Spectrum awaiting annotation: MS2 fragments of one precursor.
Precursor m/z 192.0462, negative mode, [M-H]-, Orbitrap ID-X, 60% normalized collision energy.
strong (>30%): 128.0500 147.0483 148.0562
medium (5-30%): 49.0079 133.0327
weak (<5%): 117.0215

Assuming [M-H]-, what neutral mass results? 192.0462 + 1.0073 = 193.0535 Da.
Considering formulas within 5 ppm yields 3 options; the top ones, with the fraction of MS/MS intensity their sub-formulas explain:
C5H9ClFN5 +2.2 ppm, 25%
C10H8FNO2 -2.2 ppm, 100%
C13H7NO +3.7 ppm, 26%
m/z 148.0562 -> C9H7FN- (from C10H8FNO2); no match within C13H7NO.
Top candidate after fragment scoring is C10H8FNO2 at -2.2 ppm with RDBE 7.
Product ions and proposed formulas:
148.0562 C9H7FN-, loss of carbon dioxide (CO2)
147.0483 C9H6FN-, loss of CHO2
133.0327 C8H4FN-, loss of C2H3O2
128.0500 C9H6N-, loss of CHFO2
Fragmentation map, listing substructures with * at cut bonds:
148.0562 *c1cc2c(C)cc(F)cc2[nH]1
147.0483 *c1cc2c(C)cc(F)cc2[nH]1
133.0327 *c1cc2c(*)cc(F)cc2[nH]1
128.0500 *c1cc(C)c2cc(*)[nH]c2c1
Identified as 6-fluoro-4-methyl-1H-indole-2-carboxylic acid (C10H8FNO2); SMILES: Cc1cc(F)cc2[nH]c(C(=O)O)cc12
